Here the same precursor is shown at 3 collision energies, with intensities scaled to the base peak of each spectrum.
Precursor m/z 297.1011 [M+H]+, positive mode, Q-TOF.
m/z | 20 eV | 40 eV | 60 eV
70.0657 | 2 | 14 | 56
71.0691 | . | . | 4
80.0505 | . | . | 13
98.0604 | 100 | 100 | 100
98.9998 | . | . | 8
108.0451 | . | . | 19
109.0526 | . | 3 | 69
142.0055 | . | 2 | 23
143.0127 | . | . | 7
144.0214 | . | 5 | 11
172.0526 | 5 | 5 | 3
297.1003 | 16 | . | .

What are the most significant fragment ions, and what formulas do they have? 144.0214 C6H7ClNO+; 142.0055 C6H5ClNO+; 108.0451 C6H6NO+; 98.0604 C5H8NO+; 80.0505 C5H6N+; 70.0657 C4H8N+
Elemental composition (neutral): C14H17ClN2O3
What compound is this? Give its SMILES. N(C(=O)C1CCCC(=O)N1)c1ccc(OCC)c(Cl)c1
Proper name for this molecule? (2R)-N-(3-chloro-4-ethoxyphenyl)-6-oxopiperidine-2-carboxamide
